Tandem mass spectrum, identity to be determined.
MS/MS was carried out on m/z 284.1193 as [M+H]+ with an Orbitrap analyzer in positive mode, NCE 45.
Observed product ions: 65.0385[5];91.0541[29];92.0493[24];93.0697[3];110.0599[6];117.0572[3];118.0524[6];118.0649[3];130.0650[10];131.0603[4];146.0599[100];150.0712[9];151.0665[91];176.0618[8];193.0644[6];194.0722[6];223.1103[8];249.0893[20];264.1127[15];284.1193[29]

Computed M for [M+H]+: 284.1193 - 1.0073 = 283.1120
Candidate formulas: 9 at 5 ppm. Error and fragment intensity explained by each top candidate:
C16H14FN3O -0.2 ppm, 100%
C8H16ClF2N7 -1.3 ppm, 26%
C8H18FN5O3S +2.1 ppm, 46%
C19H13N3 +3.8 ppm, 29%
C13H15F2N3O2 -4.3 ppm, 88%
Peak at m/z 264.1127: consistent with C16H14N3O+ from C16H14FN3O, impossible for C13H15F2N3O2.
The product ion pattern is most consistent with C16H14FN3O (mass error -0.2 ppm, RDBE 11).
Fragment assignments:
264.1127 C16H14N3O+, loss of hydrogen fluoride (FH)
249.0893 C15H11N3O+, loss of CH4F
223.1103 C14H13N3+, loss of C2H2FO
194.0722 C9H9FN3O+, loss of C7H6
176.0618 C9H7FN3+, loss of C7H8O
151.0665 C8H8FN2+, loss of C8H7NO
93.0697 C7H9+, loss of C9H6FN3O
91.0541 C7H7+, loss of C9H8FN3O
Interpreted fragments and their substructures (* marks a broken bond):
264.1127 *Cc1nc2ccc(N)cc2c(=O)n1-c1ccccc1C
249.0893 *c1nc2ccc(N)cc2c(=O)n1-c1ccccc1C
194.0722 *n1c(CF)nc2ccc(N)cc2c1=O
93.0697 *c1ccccc1C
Solution: afloqualone (C16H14FN3O), SMILES Cc1ccccc1-n1c(CF)nc2ccc(N)cc2c1=O.
